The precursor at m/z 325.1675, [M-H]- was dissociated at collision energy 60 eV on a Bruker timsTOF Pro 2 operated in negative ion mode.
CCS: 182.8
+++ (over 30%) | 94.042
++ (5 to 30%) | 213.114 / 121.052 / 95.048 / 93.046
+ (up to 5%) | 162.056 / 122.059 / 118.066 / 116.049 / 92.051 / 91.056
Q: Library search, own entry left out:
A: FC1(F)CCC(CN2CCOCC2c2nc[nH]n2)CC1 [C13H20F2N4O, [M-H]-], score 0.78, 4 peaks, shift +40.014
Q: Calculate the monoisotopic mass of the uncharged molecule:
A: 326.1743
Q: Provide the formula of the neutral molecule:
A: C18H22N4O2
Q: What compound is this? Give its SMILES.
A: n1nc2c(n1C1CC(C)C1)CN(Cc1cccc(C(=O)O)c1)CC2
